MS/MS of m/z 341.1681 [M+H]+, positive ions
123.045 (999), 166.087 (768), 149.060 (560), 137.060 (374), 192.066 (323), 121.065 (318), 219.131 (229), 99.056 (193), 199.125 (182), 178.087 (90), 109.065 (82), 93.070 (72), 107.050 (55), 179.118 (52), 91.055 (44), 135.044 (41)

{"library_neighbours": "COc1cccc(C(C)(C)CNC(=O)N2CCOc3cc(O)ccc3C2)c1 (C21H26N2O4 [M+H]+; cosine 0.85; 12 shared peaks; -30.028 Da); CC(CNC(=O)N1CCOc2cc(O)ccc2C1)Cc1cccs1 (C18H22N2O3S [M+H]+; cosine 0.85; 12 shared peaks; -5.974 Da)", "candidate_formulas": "C15H27F2O4P (-2.0 ppm), C17H22F2N2O3 (+2.9 ppm), C18H29O2PS (-5.2 ppm), C13H29N2O4PS (+6.6 ppm), C14H26F2N2O3S (-7.0 ppm); 45 CHNOPSFCl formulas within 10 ppm", "formula": "C17H22F2N2O3", "fragments": "166.087 C9H12NO2+; 149.060 C9H9O2+; 123.045 C7H7O2+", "diagnostic_ions": "91.055 = benzyl/tropylium", "smiles": "O=C(NCC1CCCCC1(F)F)N1CCOc2cc(O)ccc2C1", "instrument": "Bruker timsTOF Pro 2", "collision_energy": "40 eV", "ccs": "173.2"}
